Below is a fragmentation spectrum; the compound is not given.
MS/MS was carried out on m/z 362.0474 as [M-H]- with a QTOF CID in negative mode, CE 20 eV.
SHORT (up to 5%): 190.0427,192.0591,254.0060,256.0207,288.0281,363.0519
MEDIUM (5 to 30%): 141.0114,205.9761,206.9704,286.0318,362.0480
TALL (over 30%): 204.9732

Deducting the [M-H]- adduct from the precursor gives 362.0474 + 1.0073 = 363.0547 Da.
Taking C14H18ClNO6S from the 130 candidates at 10 ppm (+0.9 ppm error, RDBE 6).
Interpreting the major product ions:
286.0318 C12H13ClNO3S-, loss of C2H4O3
254.0060 C11H9ClNO2S-, loss of C3H8O4
204.9732 C7H6ClO3S-, loss of C7H11NO3
141.0114 C7H6ClO-, loss of C7H11NO5S
Substructures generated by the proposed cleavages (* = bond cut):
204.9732 *S(=O)(=O)c1ccc(Cl)cc1OC
141.0114 *c1ccc(Cl)cc1OC
We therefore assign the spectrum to COCC1(C(=O)O)CCCN1S(=O)(=O)c1ccc(Cl)cc1OC, a compound of formula C14H18ClNO6S.
